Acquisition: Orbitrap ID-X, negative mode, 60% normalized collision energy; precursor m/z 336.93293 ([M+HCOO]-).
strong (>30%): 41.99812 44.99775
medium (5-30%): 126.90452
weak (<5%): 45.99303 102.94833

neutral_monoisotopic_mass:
291.9345
Based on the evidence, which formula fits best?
C7H5IN2O3
Chemical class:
Benzenoids > Benzene and substituted derivatives > Benzoic acids and derivatives
Compound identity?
4-Iodo-3-nitrobenzamide
Proposed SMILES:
NC(=O)c1ccc(I)c([N+](=O)[O-])c1
